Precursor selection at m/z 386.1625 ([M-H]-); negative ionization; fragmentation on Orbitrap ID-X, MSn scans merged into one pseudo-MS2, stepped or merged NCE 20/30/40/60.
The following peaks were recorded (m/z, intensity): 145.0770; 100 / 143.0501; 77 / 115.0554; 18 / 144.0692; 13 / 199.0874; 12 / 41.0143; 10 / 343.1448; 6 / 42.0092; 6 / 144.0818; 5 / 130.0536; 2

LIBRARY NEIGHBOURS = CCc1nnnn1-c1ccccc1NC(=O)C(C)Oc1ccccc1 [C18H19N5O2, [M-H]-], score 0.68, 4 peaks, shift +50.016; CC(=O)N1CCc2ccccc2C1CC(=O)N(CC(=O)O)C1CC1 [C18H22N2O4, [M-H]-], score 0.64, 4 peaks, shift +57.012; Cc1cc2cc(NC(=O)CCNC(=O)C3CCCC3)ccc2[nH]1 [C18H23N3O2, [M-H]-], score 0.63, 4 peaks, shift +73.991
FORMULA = C22H21N5O2
FRAGMENTS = 143.0501 C10H7O-, 115.0554 C9H7-
SMILES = Cc1ccc(-n2nnnc2CNC(=O)COc2ccc3ccccc3c2)cc1C
